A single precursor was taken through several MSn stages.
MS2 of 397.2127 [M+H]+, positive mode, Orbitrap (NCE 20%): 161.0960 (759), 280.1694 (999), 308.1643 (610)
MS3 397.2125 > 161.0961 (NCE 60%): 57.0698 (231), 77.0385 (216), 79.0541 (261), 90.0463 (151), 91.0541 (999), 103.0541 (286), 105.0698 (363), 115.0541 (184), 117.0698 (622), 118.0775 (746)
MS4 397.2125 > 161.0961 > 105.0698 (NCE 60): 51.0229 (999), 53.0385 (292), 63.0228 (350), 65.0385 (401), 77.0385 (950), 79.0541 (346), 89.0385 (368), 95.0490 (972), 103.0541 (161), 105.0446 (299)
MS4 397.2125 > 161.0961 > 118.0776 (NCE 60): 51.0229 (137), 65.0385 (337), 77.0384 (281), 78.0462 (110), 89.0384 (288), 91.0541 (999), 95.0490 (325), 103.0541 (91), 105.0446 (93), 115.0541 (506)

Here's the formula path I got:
C23H29N2O4+ -(C12H16N2O3)-> C11H13O+ -(C3H4O)-> C8H9+
C23H29N2O4+ -(C12H16N2O3)-> C11H13O+ -(C2H3O)-> C9H10+
Composition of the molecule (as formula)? C23H28N2O4
Identify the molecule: methyl N-((4-tert-butylphenyl)carbonyl)phenylalanylglycinate
Candidate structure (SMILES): COC(=O)CNC(=O)C(Cc1ccccc1)NC(=O)c1ccc(C(C)(C)C)cc1
